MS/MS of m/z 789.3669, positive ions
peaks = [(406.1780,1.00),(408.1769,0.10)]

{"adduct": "[2M+Na]+", "neutral_mass": "383.1879", "formula": "C18H29N3O4S", "instrument": "Bruker timsTOF Pro 2", "collision_energy": "60 eV", "ccs": "274.0"}
